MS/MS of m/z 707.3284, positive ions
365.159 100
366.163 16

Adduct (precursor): [2M+Na]+. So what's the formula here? C18H22N4O3. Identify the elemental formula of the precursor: C36H44N8NaO6+. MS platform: Bruker timsTOF Pro 2. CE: 40 eV. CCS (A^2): 268.7.
